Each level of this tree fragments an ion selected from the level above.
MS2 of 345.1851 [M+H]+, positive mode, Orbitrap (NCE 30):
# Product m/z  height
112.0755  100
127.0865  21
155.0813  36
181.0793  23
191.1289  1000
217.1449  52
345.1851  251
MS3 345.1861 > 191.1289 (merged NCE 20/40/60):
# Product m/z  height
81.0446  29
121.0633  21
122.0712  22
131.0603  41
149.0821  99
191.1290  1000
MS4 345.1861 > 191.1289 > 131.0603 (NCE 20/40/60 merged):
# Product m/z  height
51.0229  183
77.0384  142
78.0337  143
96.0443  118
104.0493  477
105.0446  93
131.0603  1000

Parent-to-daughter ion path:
C17H25N6S+ -(C7H10N2S)-> C10H15N4+ -(C2H8N2)-> C8H7N2+
{"formula": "C17H24N6S", "smiles": "c1(N2CCN(Cc3csc(C)n3)CC2)nccc(N2CCCC2)n1", "name": "2-{4-[(2-methyl-1,3-thiazol-4-yl)methyl]piperazin-1-yl}-4-(pyrrolidin-1-yl)pyrimidine"}
